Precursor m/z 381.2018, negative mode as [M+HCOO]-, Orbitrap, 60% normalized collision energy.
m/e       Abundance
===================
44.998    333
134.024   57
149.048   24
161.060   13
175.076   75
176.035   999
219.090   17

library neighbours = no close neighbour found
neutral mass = 336.2049
candidate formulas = C16H27F3N2O2 (+3.4 ppm), C18H28N2O4 (-3.9 ppm), C14H24N8O2 (+4.1 ppm); 11 CHNOPSFCl formulas within 5 ppm
formula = C18H28N2O4
fragments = 176.035 C9H6NO3-; 175.076 C11H11O2-
class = Organic oxygen compounds > Organooxygen compounds > Carbonyl compounds
smiles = CCCC(=O)Nc1ccc(OCC(O)CNC(C)C)c(C(C)=O)c1
name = acebutolol
